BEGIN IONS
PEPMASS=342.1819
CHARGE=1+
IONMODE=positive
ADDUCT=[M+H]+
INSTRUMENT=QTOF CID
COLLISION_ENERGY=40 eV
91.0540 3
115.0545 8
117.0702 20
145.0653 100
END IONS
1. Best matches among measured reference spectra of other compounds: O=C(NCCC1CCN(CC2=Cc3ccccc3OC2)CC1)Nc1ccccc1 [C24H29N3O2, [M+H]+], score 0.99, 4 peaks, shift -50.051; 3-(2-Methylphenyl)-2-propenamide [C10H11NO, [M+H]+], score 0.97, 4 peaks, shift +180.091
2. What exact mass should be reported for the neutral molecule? 341.1739
3. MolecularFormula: C19H23N3O3
4. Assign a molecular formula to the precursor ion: C19H24N3O3+
5. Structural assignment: c1c(C(=O)NC(c2nc(C)no2)C2CCOCC2)ccc2c1CCC2
